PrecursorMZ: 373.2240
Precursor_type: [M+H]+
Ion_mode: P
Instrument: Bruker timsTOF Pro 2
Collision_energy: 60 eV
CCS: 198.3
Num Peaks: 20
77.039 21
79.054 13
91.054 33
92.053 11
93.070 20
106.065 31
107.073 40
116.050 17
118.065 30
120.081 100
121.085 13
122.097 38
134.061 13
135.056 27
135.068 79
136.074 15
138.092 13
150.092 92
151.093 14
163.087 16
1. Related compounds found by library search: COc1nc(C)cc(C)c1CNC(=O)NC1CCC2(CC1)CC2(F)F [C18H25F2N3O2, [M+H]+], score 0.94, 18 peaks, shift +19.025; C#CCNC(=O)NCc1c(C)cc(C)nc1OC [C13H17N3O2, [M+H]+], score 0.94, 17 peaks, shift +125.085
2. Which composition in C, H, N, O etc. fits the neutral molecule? C20H28N4O3
3. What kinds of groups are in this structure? amide, methoxy, pyridine, pyrazole
4. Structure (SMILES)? c1(CNC(=O)c2c3c(nn2CC)C(C)OC(C)C3)c(C)cc(C)nc1OC
